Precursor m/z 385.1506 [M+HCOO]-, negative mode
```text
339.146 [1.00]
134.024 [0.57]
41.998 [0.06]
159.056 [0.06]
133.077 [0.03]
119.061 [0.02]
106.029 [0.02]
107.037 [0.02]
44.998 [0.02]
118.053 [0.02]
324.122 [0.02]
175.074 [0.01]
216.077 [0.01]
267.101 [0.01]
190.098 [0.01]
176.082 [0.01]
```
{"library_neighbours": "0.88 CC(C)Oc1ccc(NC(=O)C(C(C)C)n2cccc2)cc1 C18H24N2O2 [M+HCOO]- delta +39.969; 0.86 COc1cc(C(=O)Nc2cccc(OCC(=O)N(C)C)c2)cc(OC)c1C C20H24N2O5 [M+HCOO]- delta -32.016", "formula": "C18H20N4O3", "fragments": "339.146 C18H19N4O3-, 159.056 C9H7N2O-, 134.024 C7H4NO2-, 133.077 C8H9N2-, 41.998 CNO-", "smiles": "COc1ccc(NC(=O)Cn2c(C)cc(-c3nnc(C)o3)c2C)cc1", "name": "2-[2,5-dimethyl-3-(5-methyl-1,3,4-oxadiazol-2-yl)-1H-pyrrol-1-yl]-N-(4-methoxyphenyl)acetamide", "instrument": "Orbitrap ID-X", "collision_energy": "stepped or merged NCE 15/20/60"}
